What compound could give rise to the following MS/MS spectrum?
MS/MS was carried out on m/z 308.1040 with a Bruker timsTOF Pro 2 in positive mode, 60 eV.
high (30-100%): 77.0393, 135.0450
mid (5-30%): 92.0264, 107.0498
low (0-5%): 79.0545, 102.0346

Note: [M+H]+ assumed; M = 308.1040 - 1.0073 = 307.0967 Da.
Q: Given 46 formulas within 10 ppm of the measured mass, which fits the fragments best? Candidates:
C14H14FN3O4 -0.4 ppm, 100%
C10H13N9OS +1.1 ppm, 100%
C15H18NO4P -2.0 ppm, 100%
C16H18ClNO3 -2.6 ppm, 100%
C17H13N3O3 +3.4 ppm, 100%
Fragment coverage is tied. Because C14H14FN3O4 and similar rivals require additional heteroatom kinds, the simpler C17H13N3O3 is chosen (+3.4 ppm; RDBE 13).
Diagnostic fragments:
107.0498 C7H7O+, loss of C10H7N3O2
77.0393 C6H5+, loss of C11H9N3O3; phenyl
Explained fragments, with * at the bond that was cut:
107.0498 *c1ccc(OC)cc1
The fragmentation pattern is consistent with COc1ccc(-c2nnc(COc3cccc(C#N)c3)o2)cc1, formula C17H13N3O3.
